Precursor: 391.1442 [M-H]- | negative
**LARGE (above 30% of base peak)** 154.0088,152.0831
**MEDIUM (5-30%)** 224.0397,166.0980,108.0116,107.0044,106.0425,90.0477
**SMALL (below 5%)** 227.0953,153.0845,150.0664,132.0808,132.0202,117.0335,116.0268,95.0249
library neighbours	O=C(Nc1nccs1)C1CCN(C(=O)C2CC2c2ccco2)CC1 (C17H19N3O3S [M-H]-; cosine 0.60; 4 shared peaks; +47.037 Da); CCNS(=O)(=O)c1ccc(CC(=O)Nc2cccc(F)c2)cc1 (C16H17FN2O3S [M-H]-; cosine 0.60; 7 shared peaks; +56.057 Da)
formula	C18H24N4O4S
smiles	CCNS(=O)(=O)c1ccc(CC(=O)N2CCCC(c3nc(C)no3)C2)cc1
instrument	Bruker timsTOF Pro 2
collision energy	60 eV
ccs	195.0
